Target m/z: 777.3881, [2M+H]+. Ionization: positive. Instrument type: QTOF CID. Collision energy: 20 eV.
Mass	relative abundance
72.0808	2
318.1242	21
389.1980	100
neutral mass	388.1899
formula	C23H24N4O2
fragments	389.1980 C23H25N4O2+; 318.1242 C19H16N3O2+
rdbe	14
smiles	Cc1cc(C)n(-c2ccc(C(=O)Nc3ccccc3C(=O)N3CCCC3)cc2)n1
